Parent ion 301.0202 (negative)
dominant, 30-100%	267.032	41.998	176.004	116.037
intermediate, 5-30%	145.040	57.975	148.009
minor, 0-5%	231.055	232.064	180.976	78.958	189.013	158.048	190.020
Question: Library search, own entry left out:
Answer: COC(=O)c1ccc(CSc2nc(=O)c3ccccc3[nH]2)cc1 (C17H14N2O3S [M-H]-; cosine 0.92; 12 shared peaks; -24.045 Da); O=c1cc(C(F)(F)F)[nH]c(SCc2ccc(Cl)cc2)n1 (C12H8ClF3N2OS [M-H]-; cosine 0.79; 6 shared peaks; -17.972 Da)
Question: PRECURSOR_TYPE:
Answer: [M-H]-
Question: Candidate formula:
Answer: C15H11ClN2OS
Question: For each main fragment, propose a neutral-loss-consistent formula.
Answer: 145.040 C8H5N2O-, 116.037 C7H4N2-, 41.998 CNO-
Question: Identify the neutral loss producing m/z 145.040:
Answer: C7H5ClS
Question: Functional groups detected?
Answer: thioether, benzene ring, pyrimidine, aryl chloride
Question: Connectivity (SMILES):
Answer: c12ccccc1c(=O)nc(SCc1cccc(Cl)c1)[nH]2
Question: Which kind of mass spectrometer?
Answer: Orbitrap ID-X
Question: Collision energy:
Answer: NCE 60%
